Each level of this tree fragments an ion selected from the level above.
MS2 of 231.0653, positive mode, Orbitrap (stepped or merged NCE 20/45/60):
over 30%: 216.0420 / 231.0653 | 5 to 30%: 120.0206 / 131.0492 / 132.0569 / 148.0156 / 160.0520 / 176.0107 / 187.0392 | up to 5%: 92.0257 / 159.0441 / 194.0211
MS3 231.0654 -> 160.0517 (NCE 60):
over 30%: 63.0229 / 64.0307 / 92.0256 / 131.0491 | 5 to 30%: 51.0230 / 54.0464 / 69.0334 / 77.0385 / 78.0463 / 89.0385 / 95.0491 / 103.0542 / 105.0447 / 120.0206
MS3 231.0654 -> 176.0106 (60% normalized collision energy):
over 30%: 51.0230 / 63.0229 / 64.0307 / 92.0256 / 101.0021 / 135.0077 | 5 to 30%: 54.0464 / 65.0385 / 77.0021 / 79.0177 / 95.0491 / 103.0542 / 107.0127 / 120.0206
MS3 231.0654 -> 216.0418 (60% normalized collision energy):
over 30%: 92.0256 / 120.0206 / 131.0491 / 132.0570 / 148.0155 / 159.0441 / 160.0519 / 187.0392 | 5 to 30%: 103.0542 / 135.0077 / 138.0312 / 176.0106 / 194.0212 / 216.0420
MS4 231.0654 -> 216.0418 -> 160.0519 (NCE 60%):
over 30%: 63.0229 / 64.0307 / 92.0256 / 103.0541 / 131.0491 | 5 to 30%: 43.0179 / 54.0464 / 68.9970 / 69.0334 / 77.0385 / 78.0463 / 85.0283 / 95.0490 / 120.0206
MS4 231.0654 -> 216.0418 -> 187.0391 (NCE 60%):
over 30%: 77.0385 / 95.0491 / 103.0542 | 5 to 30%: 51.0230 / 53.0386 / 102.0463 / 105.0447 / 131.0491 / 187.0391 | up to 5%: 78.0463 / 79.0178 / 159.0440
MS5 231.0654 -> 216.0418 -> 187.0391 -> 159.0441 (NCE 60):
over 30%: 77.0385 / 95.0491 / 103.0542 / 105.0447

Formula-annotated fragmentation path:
C13H11O4+ -(CH3)-> C12H8O4+ -(C2O2)-> C10H8O2+
C13H11O4+ -(CH3)-> C12H8O4+ -(CHO)-> C11H7O3+ -(CO)-> C10H7O2+
Adduct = [M+H]+
Formula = C13H10O4
Class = Benzopyrans / 1-benzopyrans
Np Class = Polyketides / Chromanes
Smiles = COc1c2ccoc2cc2oc(C)cc(=O)c12
Name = Visnagin
